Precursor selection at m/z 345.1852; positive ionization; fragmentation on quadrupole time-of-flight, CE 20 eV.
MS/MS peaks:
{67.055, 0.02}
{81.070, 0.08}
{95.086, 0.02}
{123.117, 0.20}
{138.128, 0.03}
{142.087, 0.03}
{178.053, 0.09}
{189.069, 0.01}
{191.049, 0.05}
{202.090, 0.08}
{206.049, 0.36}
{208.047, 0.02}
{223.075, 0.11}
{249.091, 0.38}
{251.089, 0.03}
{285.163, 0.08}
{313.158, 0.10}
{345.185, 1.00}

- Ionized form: [M+H]+
- Which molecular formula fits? C16H28N2O4S
- Translate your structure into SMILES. COC(=O)C1CCN(S(=O)(=O)N2C(C)CC3CCCCC32)CC1
